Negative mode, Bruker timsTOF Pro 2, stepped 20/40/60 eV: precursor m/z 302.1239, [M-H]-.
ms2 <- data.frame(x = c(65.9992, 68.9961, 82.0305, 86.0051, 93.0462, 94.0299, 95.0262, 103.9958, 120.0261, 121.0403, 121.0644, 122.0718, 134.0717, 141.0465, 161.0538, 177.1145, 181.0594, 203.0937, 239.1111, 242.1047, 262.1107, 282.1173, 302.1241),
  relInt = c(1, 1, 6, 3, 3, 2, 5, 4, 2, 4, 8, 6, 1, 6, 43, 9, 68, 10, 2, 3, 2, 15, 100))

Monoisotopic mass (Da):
303.1307
Ion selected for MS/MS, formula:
C12H15F3N5O-
Give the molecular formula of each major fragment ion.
282.1173 C12H14F2N5O-, 203.0937 C10H11N4O-, 181.0594 C6H8F3N2O-, 177.1145 C9H13N4-, 161.0538 C6H7F2N2O-, 141.0465 C6H6FN2O-, 122.0718 C6H8N3-, 82.0305 C4H4NO-
Looking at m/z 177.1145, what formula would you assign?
C9H13N4-
Losses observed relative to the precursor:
FH (hydrogen fluoride) to 282.1173
Candidate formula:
C12H16F3N5O
Double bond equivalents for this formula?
6
What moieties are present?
amide, tertiary amine, trifluoromethyl
Candidate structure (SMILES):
O=C(CN1CCn2c(nnc2C2CC2)C1)NCC(F)(F)F
